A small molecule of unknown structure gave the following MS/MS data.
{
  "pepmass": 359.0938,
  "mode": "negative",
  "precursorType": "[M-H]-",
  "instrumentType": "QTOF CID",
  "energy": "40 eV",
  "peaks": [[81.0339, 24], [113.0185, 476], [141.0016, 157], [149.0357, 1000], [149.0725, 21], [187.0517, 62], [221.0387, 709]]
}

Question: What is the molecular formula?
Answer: C15H16N6O3S
Question: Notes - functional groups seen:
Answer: amide; furan; thiazole
Question: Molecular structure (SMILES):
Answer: Cc1occc1C(=O)Nc1nc(CC(=O)NCCn2ccnn2)cs1
Question: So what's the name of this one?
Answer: 2-methyl-N-[4-({[2-(1H-1,2,3-triazol-1-yl)ethyl]carbamoyl}methyl)-1,3-thiazol-2-yl]furan-3-carboxamide
